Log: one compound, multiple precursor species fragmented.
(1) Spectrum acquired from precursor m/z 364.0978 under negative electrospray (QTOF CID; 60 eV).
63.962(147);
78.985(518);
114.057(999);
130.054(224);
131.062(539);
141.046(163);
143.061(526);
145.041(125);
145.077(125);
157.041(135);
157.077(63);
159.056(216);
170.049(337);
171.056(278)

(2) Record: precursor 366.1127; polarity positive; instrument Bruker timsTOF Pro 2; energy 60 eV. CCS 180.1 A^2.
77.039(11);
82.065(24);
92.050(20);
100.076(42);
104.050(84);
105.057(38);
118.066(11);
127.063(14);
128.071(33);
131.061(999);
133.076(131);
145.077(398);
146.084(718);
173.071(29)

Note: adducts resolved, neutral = 365.1051 from 364.0978 as [M-H]-, 365.1054 from 366.1127 as [M+H]+.
1. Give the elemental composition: C16H19N3O5S
2. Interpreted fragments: from the [M+H]+ precursor, 146.084 C9H10N2+, 145.077 C9H9N2+, 133.076 C8H9N2+, 131.061 C8H7N2+, 100.076 C5H10NO+
3. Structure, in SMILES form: CS(=O)(=O)Cc1nc2ccccc2n1CC(=O)N1CCCC1C(=O)O
